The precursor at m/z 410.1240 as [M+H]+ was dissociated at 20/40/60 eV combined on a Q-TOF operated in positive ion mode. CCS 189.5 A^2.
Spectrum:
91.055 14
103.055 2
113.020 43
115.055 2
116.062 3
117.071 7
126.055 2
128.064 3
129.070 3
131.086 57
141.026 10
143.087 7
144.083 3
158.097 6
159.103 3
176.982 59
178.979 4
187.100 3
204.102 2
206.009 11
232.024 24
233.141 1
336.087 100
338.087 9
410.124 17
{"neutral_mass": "409.1159", "fragments": "336.087 C17H16F2NO2S+; 232.024 C9H8F2NO2S+; 206.009 C7H6F2NO2S+; 176.982 C6H3F2O2S+; 113.020 C6H3F2+", "formula": "C20H21F2NO4S", "groups": "ester; sulfonamide; benzene ring; piperidine; aryl fluoride", "smiles": "CCOC(=O)C1(c2ccccc2)CCN(S(=O)(=O)c2ccc(F)c(F)c2)CC1"}
